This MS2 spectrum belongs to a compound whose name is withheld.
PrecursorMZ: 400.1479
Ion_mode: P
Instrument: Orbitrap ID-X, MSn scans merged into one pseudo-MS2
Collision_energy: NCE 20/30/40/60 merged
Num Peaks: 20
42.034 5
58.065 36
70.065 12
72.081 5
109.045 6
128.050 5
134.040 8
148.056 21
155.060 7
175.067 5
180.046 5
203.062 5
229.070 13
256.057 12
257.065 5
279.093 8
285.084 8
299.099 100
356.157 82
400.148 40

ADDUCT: [M+H]+
FORMULA: C21H19F2N3O3
SMILES: CN1CCN(c2cc3c(cc2F)c(=O)c(C(=O)O)cn3-c2ccc(F)cc2)CC1
NAME: Difloxacin
